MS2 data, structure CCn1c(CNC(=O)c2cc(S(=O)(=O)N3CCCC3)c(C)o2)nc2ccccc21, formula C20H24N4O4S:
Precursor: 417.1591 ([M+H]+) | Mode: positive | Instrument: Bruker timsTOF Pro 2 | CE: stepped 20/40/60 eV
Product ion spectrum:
STRONG [> 30 %]	159.092	417.160
MEDIUM [5–30 %]	118.065	131.061
WEAK [≤ 5 %]	91.055	92.050	119.062	147.092	242.048
CCS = 209.6
